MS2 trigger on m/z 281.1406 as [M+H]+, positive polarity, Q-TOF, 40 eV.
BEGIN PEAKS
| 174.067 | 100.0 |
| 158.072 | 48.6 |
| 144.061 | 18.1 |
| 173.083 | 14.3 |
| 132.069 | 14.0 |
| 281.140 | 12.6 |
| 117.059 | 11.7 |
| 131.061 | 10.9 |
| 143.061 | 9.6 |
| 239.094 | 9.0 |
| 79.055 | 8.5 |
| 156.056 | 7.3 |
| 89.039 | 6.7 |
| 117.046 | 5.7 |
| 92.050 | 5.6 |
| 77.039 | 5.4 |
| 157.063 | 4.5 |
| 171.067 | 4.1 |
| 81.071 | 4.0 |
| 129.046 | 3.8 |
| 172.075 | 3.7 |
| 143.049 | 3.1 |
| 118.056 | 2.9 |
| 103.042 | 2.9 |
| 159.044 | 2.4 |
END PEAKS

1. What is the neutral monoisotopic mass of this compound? 280.1324
2. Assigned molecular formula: C16H16N4O
3. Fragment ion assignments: 239.094 C13H11N4O+, 173.083 C9H9N4+, 132.069 C8H8N2+, 131.061 C8H7N2+, 79.055 C6H7+
4. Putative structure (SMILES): C12(Cc3nc(-c4c5ccccc5nn4C)no3)CC(C1)C2
